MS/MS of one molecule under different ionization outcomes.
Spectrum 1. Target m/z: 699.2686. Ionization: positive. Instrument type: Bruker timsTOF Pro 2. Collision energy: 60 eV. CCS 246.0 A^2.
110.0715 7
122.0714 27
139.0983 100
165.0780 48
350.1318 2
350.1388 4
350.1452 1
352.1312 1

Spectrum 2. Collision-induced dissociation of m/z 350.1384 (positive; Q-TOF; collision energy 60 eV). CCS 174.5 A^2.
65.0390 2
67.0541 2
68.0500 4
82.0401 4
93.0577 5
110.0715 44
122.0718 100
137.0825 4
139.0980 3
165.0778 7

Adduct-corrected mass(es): 349.1307 from 699.2686 as [2M+H]+, 349.1311 from 350.1384 as [M+H]+.
1. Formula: C16H20ClN5O2
2. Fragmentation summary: from the [M+H]+ precursor, 165.0778 C7H9N4O+; 137.0825 C6H9N4+; 122.0718 C6H8N3+; 110.0715 C5H8N3+; 82.0401 C3H4N3+
3. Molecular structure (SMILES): CC(CNC(=O)NCc1nnc2n1CCC2)Oc1cccc(Cl)c1
